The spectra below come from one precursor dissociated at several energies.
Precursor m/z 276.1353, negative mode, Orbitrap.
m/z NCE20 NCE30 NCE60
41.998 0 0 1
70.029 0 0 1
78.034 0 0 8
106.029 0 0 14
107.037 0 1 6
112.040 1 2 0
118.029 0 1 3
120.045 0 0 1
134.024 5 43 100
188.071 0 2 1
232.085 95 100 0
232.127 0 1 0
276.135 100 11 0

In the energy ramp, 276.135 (C14H18N3O3-) starts as the base peak and 134.024 (C7H4NO2-) ends as it.
Question: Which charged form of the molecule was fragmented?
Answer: [M-H]-
Question: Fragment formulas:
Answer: 232.085 C12H12N2O3-, 134.024 C7H4NO2-, 106.029 C6H4NO-
Question: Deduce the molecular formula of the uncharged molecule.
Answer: C14H19N3O3
Question: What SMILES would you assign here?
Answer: NCCOc1ccc(NC(=O)C2CCC(=O)NC2)cc1
